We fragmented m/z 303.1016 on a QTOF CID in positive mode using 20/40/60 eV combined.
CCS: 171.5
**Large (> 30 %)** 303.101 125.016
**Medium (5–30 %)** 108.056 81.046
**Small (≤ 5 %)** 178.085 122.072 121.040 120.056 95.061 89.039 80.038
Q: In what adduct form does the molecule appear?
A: [M+H]+
Q: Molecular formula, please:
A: C15H15ClN4O
Q: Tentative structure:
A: O=C1CN(c2cnccn2)CCN1Cc1ccc(Cl)cc1
Q: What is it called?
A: 1-[(4-chlorophenyl)methyl]-4-(pyrazin-2-yl)piperazin-2-one
